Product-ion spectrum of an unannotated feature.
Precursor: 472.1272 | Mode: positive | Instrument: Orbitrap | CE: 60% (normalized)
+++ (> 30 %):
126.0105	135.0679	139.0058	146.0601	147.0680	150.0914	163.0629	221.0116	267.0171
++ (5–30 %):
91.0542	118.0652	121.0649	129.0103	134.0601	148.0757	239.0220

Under [M+H]+, neutral M equals 472.1272 - 1.0073 = 471.1199 Da.
Accurate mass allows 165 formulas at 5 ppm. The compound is C23H22ClN3O6 (+0.4 ppm, 14 rings plus double bonds).
Assign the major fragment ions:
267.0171 C11H8ClN2O4+, loss of C12H15NO2
239.0220 C10H8ClN2O3+, loss of C13H15NO3
221.0116 C10H6ClN2O2+, loss of C13H17NO4
150.0914 C9H12NO+, loss of C14H11ClN2O5
148.0757 C9H10NO+, loss of C14H13ClN2O5
146.0601 C9H8NO+, loss of C14H15ClN2O5
134.0601 C8H8NO+, loss of C15H15ClN2O5
121.0649 C8H9O+, loss of C15H14ClN3O5
91.0542 C7H7+, loss of C16H16ClN3O6
Fragmentation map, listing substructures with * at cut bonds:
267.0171 *OC(=O)c1nn(-c2ccccc2Cl)c(=O)cc1O*
221.0116 *Oc1cc(=O)n(-c2ccccc2Cl)nc1*
150.0914 *CC(=O)Nc1cc(C)ccc1*
148.0757 *CC(=O)Nc1cc(C)ccc1*
Candidate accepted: CCOC(=O)c1nn(-c2ccccc2Cl)c(=O)cc1OCC(=O)Nc1cc(C)ccc1OC, C23H22ClN3O6.
